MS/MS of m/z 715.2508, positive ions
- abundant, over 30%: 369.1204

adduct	[2M+Na]+
formula	C16H18F4N2O2
precursor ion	C32H36F8N4NaO4+
instrument	Bruker timsTOF Pro 2
collision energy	40 eV
ccs	248.1
